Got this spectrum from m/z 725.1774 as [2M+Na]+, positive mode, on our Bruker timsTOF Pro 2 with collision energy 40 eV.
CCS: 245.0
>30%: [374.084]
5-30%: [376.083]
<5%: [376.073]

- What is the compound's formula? C17H18FNO4S
- Rings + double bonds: 9
